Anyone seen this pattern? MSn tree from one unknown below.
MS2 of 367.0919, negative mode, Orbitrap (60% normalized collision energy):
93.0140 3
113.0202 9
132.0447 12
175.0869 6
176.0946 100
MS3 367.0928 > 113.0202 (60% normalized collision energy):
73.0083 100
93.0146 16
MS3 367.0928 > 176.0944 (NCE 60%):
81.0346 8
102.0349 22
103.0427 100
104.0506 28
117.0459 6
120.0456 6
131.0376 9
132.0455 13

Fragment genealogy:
C17H17F2N2O3S- -(C11H14N2O3S)-> C6H3F2-
C17H17F2N2O3S- -(C7H5F2O2S)-> C10H12N2O-
Q: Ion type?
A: [M-H]-
Q: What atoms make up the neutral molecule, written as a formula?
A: C17H18F2N2O3S
Q: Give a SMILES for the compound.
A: CN(C)C(=O)Cc1ccc(NS(=O)(=O)Cc2cc(F)cc(F)c2)cc1
